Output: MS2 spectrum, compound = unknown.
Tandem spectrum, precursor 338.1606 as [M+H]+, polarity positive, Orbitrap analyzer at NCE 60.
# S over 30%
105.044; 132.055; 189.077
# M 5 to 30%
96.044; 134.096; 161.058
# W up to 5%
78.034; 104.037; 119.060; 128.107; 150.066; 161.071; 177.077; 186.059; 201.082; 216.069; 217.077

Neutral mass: 337.1539. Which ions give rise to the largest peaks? 189.077 C9H9N4O+; 134.096 C9H12N+. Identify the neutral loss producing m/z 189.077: C9H11NO. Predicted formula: C18H19N5O2. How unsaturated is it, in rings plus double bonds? 12. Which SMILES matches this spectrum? Cc1cccc(NC(=O)Cn2nc(-c3ccccn3)n(C)c2=O)c1C.
